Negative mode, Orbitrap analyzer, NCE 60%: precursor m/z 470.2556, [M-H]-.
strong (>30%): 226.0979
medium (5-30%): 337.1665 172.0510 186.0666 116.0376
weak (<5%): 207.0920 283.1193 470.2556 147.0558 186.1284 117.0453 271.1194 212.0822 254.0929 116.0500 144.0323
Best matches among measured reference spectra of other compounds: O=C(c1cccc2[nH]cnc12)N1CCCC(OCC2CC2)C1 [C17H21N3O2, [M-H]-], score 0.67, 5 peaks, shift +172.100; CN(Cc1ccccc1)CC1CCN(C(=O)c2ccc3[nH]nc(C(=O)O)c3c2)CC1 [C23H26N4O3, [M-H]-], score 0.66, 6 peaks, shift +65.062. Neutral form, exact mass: 471.2634. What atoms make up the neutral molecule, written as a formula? C28H33N5O2. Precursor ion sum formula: C28H32N5O2-. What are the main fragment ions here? 337.1665 C19H21N4O2-, 226.0979 C13H12N3O-, 186.0666 C10H8N3O-, 172.0510 C9H6N3O-, 116.0376 C7H4N2-. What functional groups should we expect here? amide; aniline nitrogen; benzene ring; piperidine; pyrazole. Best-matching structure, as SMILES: CC1Cc2ccccc2N1C1CCN(C(=O)C2CCCN(C(=O)c3ccc4[nH]ncc4c3)C2)CC1.
